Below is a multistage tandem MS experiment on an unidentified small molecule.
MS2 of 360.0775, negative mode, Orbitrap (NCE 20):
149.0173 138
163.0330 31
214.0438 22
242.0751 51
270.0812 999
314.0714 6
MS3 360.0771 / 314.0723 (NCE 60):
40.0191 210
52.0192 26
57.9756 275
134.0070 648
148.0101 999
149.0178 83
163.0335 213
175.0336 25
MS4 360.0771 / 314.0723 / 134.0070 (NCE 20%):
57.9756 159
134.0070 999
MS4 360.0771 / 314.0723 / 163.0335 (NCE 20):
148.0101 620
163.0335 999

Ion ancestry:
C15H14N5O4S-, minus CH2O2 gives C14H12N5O2S-, minus C7H8N4O2 gives C7H4NS-
C15H14N5O4S-, minus CH2O2 gives C14H12N5O2S-, minus C6H5N3O2 gives C8H7N2S-
Q: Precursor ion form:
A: [M+HCOO]-
Q: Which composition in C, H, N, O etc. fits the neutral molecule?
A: C14H13N5O2S
Q: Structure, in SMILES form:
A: O=C(O)c1cn(C2CCN(c3nc4ccccc4s3)C2)nn1
